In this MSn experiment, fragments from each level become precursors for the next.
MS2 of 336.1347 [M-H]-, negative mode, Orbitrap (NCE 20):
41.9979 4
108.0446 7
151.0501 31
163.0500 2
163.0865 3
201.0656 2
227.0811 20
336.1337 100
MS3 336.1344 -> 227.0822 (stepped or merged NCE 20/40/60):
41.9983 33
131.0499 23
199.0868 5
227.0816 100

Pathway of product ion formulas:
C19H18N3O3- -(C6H7NO)-> C13H11N2O2-
1. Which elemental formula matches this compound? C19H19N3O3
2. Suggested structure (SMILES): Cc1ccc(-c2nc(CCNC(=O)c3ccc(=O)n(C)c3)co2)cc1
